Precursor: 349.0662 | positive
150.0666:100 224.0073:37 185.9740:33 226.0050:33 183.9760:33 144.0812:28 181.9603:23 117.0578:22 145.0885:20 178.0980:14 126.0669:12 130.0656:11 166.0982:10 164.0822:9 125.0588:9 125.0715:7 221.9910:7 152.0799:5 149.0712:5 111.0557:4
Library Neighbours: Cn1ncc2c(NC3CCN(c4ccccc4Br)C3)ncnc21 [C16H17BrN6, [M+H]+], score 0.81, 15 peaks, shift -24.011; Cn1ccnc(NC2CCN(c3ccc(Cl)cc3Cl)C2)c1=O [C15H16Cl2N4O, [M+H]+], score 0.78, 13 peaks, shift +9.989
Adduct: [M+H]+
Formula: C15H17BrN4O
Precursor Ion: C15H18BrN4O+
Fragments: 224.0073 C10H11BrN+; 183.9760 C7H7BrN+; 150.0666 C7H8N3O+
Smiles: Cn1ccnc(NC2CCN(c3ccccc3Br)C2)c1=O
Name: 3-{[1-(2-bromophenyl)pyrrolidin-3-yl]amino}-1-methyl-1,2-dihydropyrazin-2-one
Instrument: Bruker timsTOF Pro 2
Collision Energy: 40 eV
Ccs: 166.3
